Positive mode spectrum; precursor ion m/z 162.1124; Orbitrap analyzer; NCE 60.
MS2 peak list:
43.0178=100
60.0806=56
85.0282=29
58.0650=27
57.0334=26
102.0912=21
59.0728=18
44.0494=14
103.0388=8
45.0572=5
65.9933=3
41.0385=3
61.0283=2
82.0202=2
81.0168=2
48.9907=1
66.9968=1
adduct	[M]+
formula	C7H16NO3+
groups	carboxylic acid; alcohol; quaternary ammonium
smiles	C[N+](C)(C)CC(O)CC(=O)O
name	L-carnitine
